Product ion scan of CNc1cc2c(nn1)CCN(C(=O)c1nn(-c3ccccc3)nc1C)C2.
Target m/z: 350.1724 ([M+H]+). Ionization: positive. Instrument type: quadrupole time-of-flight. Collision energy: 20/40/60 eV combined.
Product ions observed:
117.0455	7
148.0875	5
149.0836	5
163.0985	12
164.1062	19
186.0669	39
350.1732	100
